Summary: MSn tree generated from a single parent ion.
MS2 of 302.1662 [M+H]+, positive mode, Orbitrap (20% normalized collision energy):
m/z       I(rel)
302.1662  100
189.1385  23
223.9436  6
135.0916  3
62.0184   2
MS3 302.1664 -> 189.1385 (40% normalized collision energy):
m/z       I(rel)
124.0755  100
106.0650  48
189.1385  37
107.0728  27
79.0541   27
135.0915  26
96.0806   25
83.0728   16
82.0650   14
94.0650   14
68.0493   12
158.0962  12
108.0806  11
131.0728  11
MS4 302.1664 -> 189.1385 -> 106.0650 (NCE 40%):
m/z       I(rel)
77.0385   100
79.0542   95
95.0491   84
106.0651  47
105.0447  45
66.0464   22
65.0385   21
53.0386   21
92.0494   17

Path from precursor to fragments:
C17H21FN3O+ -(C5H4FNO)-> C12H17N2+ -(C5H9N)-> C7H8N+
Anyone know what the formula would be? C17H20FN3O
Tentative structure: Cc1cccc(CN2CCC(COc3ccc(F)cn3)C2)n1
